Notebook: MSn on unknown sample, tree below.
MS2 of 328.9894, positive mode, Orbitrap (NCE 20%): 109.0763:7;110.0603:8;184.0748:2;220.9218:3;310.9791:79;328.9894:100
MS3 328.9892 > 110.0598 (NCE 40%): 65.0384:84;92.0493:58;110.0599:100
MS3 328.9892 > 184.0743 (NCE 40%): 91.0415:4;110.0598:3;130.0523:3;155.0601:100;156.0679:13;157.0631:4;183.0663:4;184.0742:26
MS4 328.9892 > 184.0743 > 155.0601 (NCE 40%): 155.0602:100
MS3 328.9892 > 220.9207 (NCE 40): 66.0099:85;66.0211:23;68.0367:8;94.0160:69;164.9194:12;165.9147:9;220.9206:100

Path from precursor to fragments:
C10H10IN4O+ -(H2IO)-> C10H8N4+ -(HN2)-> C10H7N2+
C10H10IN4O+ -(C6H8N2)-> C4H2IN2O+
Precursor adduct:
[M+H]+
Identify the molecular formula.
C10H9IN4O
Structural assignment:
O=C(NCc1ccccn1)c1[nH]ncc1I
